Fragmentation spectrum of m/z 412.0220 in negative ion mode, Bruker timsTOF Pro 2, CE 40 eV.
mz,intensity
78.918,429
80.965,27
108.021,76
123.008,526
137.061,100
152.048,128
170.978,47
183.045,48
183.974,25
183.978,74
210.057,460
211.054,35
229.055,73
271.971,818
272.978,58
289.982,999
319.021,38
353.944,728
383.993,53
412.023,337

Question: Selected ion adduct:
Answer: [M-H]-
Question: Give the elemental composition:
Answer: C17H20BrNO4S
Question: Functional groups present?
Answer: aniline nitrogen; sulfonamide; benzene ring; aryl bromide
Question: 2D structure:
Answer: CCOc1ccc(OCC)c(S(=O)(=O)Nc2ccc(Br)cc2C)c1
